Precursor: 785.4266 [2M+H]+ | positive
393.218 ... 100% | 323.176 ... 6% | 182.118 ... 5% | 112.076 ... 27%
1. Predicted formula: C24H28N2O3
2. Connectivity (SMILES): CC(C)C(=O)N1CCC(C(=O)Nc2cccc(-c3ccc4c(c3)CCO4)c2)CC1
3. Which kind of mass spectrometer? Bruker timsTOF Pro 2
4. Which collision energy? 20/40/60 eV combined
5. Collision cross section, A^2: 278.4
